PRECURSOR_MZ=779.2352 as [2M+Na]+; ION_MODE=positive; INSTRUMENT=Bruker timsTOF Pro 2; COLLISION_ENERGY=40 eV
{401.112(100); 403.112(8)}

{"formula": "C16H21F3N2O3S"}
